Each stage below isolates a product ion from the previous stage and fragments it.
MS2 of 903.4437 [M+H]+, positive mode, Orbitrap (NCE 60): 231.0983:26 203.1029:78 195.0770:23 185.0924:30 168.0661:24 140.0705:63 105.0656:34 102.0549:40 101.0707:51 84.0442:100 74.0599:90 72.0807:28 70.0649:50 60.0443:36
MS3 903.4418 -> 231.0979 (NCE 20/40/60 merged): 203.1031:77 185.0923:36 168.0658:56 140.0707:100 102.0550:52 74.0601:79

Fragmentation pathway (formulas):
C37H63N10O16+ -(C28H48N8O11)-> C9H15N2O5+
formula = C37H62N10O16
smiles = CC(NC(=O)C1CCCN1C(=O)C(C)NC(=O)C(NC(=O)C(CCC(N)=O)NC(=O)C(CO)NC(=O)C(NC(=O)C(CCC(=O)O)NC(=O)C(N)C(C)O)C(C)O)C(C)C)C(=O)O
name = Rhodopsin Epitope Tag
